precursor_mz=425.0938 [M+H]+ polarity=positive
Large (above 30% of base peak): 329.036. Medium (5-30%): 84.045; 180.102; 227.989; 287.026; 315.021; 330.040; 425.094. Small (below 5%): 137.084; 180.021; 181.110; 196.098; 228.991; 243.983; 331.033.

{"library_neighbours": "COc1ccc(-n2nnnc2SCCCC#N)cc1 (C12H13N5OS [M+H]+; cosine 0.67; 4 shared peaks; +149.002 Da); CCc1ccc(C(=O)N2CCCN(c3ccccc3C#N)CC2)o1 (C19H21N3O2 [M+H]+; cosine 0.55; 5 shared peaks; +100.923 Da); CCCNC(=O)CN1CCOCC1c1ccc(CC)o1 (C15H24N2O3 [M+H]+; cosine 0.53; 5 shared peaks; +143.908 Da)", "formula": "C19H21ClN2O5S", "fragments": "329.036 C13H14ClN2O4S+; 315.021 C12H12ClN2O4S+; 227.989 C9H7ClNO2S+; 180.102 C10H14NO2+; 84.045 C4H6NO+", "groups": "lactam; sulfonamide; benzene ring; morpholine; furan; aryl chloride", "smiles": "CCc1ccc(C2COCCN2S(=O)(=O)c2cc3c(cc2Cl)CCC(=O)N3)o1", "name": "6-chloro-7-{[3-(5-ethylfuran-2-yl)morpholin-4-yl]sulfonyl}-1,2,3,4-tetrahydroquinolin-2-one", "instrument": "Bruker timsTOF Pro 2", "collision_energy": "20 eV", "ccs": "196.4"}
